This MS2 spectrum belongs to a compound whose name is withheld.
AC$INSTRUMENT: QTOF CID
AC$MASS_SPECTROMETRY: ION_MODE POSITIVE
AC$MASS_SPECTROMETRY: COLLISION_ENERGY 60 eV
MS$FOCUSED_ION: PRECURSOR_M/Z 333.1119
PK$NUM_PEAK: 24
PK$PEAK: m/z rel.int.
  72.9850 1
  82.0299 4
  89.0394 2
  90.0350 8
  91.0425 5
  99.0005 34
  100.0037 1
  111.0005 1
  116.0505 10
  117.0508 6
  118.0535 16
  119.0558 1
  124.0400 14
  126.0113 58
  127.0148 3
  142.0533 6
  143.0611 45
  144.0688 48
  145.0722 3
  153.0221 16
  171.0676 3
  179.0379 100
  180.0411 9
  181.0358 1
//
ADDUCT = [M+H]+
PRECURSOR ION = C16H18ClN4O2+
FORMULA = C16H17ClN4O2
RDBE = 10
GROUPS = amide, benzene ring, imidazole, aryl chloride
SMILES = Cc1nc(C(=O)N(C)C(C)c2nc3cc(Cl)ccc3[nH]2)c(C)o1
